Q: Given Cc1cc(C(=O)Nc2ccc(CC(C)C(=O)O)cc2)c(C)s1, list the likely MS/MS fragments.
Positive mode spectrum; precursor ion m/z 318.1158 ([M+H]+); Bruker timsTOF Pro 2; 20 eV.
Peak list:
113.0419 / 16
139.0216 / 61
206.0811 / 4
244.0792 / 100
246.0747 / 5
272.1106 / 20
300.1059 / 20
318.1159 / 44
